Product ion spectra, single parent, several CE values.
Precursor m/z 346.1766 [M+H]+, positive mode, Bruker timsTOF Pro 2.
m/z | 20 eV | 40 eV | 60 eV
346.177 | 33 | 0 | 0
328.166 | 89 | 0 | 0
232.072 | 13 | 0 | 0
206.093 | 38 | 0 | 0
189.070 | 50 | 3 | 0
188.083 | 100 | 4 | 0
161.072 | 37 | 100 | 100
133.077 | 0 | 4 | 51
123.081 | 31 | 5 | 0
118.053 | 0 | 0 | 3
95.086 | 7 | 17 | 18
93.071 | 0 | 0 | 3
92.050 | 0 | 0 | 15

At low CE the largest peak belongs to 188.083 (C10H10N3O+); by high CE, 161.072 (C9H9N2O+) is largest.
{"formula": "C18H23N3O4", "smiles": "Cn1c(=O)n(CC(=O)NC2(C)CCCCC2C(=O)O)c2ccccc21"}
